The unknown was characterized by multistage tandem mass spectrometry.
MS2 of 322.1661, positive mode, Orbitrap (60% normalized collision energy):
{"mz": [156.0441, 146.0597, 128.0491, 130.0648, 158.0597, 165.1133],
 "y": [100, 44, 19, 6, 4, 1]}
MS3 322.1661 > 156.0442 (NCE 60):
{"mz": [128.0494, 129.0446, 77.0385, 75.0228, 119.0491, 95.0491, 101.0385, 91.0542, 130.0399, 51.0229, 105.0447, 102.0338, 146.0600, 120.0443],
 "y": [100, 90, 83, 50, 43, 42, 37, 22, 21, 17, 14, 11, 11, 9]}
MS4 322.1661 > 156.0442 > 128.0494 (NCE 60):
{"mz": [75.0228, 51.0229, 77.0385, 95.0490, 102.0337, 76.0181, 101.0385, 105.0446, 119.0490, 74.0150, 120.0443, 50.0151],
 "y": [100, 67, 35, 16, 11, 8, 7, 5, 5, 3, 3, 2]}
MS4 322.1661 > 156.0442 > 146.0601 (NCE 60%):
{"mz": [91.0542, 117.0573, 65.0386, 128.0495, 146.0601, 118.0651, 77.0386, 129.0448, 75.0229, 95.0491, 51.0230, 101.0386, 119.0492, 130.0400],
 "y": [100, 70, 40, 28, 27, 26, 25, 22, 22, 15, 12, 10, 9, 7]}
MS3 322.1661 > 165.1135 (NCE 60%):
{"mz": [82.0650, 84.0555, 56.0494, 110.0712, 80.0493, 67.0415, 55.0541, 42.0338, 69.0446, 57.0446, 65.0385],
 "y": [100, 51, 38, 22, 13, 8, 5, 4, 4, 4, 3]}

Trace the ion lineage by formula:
C18H20N5O+ -(C8H14N4)-> C10H6NO+ -(CO)-> C9H6N+
C18H20N5O+ -(C10H7NO)-> C8H13N4+
Q: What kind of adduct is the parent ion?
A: [M+H]+
Q: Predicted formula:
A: C18H19N5O
Q: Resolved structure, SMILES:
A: Cc1nc(C2CCN(C(=O)c3ccc4ncccc4c3)CC2)n[nH]1
Q: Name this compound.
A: 6-[4-(5-METHYL-4H-1,2,4-TRIAZOL-3-YL)PIPERIDINE-1-CARBONYL]QUINOLINE
